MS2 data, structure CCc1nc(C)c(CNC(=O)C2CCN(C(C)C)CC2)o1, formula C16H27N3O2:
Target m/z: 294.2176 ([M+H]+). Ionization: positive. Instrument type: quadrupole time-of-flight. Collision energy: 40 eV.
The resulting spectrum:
154.123	24	C9H16NO+
126.128	4	C8H16N+
124.076	100	C7H10NO+
112.076	11	C6H10NO+
94.066	3	C6H8N+
84.082	5	C5H10N+
